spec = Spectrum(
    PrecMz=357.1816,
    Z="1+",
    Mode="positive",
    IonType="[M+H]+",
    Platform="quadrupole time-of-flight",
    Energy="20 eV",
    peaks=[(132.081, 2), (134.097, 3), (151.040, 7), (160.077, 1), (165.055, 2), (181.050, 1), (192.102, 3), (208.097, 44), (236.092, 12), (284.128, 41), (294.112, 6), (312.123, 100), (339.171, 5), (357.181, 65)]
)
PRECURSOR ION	C20H25N2O4+
FORMULA	C20H24N2O4
RDBE	10
SMILES	COc1cccc(C(=O)N(C)C)c1OCC(=O)Nc1cccc(C)c1C
